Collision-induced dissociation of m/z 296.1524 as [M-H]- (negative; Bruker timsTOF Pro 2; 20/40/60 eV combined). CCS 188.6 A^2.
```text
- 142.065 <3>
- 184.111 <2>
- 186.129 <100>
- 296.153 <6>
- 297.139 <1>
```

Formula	C16H19N5O
Smiles	CC12CCCCC1N(C(=O)Cn1cnnn1)c1ccccc12
